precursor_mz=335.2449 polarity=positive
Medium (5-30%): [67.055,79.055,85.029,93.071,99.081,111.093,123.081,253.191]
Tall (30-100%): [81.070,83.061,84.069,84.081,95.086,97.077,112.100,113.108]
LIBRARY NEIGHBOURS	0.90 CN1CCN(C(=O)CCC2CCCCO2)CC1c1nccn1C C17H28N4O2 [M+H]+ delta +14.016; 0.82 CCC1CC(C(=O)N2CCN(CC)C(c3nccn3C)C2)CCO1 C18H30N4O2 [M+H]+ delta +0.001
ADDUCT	[M+H]+
NEUTRAL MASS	334.2369
FORMULA	C18H30N4O2
SMILES	CCN1CCN(C(=O)CCC2CCC(C)O2)CC1c1nccn1C
INSTRUMENT	Bruker timsTOF Pro 2
COLLISION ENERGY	60 eV
CCS	175.5
